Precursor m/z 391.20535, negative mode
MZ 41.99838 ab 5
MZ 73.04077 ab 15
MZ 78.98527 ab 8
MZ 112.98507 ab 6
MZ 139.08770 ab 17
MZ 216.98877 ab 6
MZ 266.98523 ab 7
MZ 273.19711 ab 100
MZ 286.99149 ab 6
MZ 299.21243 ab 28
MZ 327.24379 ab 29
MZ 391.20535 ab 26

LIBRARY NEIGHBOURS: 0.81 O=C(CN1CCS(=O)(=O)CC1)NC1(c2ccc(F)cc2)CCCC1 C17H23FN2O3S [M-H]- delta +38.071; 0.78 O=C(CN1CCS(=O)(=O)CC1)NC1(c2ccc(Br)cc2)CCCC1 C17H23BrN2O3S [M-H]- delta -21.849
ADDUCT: [M-H]-
CANDIDATE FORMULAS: C15H33N6O2PS (+0.8 ppm), C18H30F2N2O5 (+0.9 ppm), C21H32N2O3S (-1.9 ppm), C11H28ClF3N10 (-3.3 ppm), C19H31F3N2OS (+4.4 ppm); 33 CHNOPSFCl formulas within 5 ppm
FORMULA: C21H32N2O3S
FRAGMENTS: 327.24379 C21H31N2O-, 299.21243 C19H27N2O-, 273.19711 C17H25N2O-, 139.08770 C7H11N2O-, 78.98527 CH3O2S-, 73.04077 C2H5N2O-, 41.99838 CNO-
DIAGNOSTIC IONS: 41.99838 = cyanate
SMILES: CC(C)(C)c1ccc(C2(NC(=O)CN3CCS(=O)(=O)CC3)CCCC2)cc1
INSTRUMENT: Orbitrap ID-X, MSn scans merged into one pseudo-MS2
COLLISION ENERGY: merged NCE 20/30/40/60
